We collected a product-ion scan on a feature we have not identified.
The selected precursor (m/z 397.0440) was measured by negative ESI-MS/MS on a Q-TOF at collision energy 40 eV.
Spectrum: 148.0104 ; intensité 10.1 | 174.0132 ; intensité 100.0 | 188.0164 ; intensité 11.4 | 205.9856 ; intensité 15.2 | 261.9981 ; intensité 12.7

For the [M-H]- case the neutral comes to 397.0440 + 1.0073 = 398.0513 Da.
Elemental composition C18H14N4O3S2 (+1.4 ppm, RDBE 14), picked from 245 formulas within 10 ppm.
Major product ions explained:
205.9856 C8H4N3S2-, loss of C10H9NO3
174.0132 C8H4N3S-, loss of C10H9NO3S
Each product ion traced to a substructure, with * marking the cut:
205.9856 *Sc1nnc2sc3ccccc3n12
174.0132 *c1nnc2sc3ccccc3n12
Assigned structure O=C(CSc1nnc2sc3ccccc3n12)NCc1ccc2c(c1)OCO2; molecular formula C18H14N4O3S2.
